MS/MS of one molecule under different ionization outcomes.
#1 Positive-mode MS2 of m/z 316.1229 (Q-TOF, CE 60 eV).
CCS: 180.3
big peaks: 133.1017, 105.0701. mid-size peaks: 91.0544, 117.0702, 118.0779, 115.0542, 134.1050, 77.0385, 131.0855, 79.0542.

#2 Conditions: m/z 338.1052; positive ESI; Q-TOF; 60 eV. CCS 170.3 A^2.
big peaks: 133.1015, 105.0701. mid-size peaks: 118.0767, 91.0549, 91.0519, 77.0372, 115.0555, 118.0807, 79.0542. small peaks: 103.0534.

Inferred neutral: 315.1156 from 316.1229 as [M+H]+; 315.1160 from 338.1052 as [M+Na]+
{"formula": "C15H17N5OS", "fragments": "from the [M+H]+ precursor, 133.1017 C10H13+, 118.0779 C9H10+, 117.0702 C9H9+, 105.0701 C8H9+, 91.0544 C7H7+", "smiles": "Cc1cc(C)c(CSc2nnc(Cn3cncn3)o2)c(C)c1", "name": "2-[(1H-1,2,4-triazol-1-yl)methyl]-5-{[(2,4,6-trimethylphenyl)methyl]sulfanyl}-1,3,4-oxadiazole"}
